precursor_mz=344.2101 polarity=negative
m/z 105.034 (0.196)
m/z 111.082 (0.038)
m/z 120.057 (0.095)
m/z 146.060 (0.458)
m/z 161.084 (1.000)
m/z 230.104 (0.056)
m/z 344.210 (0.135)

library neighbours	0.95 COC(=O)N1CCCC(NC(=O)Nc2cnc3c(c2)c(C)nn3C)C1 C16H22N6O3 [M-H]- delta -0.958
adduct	[M-H]-
neutral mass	345.2165
candidate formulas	C15H28FN5O3 (-0.7 ppm), C9H29FN9O2P (+2.3 ppm), C18H27N5O2 (+2.6 ppm), C12H29F2N5O4 (-4.0 ppm), C15H31ClF3N3 (+4.4 ppm); 18 CHNOPSFCl formulas within 10 ppm
formula	C18H27N5O2
fragments	230.104 C11H12N5O-, 161.084 C8H9N4-, 111.082 C7H11O-
smiles	Cc1nn(C)c2ncc(NC(=O)NCCOC3CCCCC3C)cc12
instrument	Bruker timsTOF Pro 2
collision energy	20/40/60 eV combined
ccs	192.7
